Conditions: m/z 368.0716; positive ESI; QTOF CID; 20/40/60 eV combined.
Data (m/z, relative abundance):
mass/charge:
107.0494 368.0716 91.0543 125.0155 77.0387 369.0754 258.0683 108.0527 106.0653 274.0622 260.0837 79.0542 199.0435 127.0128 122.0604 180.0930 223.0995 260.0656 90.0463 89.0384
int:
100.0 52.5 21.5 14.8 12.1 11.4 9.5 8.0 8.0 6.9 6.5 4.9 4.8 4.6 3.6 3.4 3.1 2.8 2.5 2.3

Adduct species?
[M+H]+
Precursor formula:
C17H19ClNO4S+
What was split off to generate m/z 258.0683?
C2H6O3S
Are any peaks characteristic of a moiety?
125.0155 = chlorobenzyl; 91.0543 = benzyl/tropylium; 77.0387 = phenyl
Formula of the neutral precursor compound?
C17H18ClNO4S
Top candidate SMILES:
O=C(Cc1ccccc1Cl)NCc1ccc(S(=O)(=O)CCO)cc1
Common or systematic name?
2-(2-chlorophenyl)-N-{[4-(2-hydroxyethanesulfonyl)phenyl]methyl}acetamide
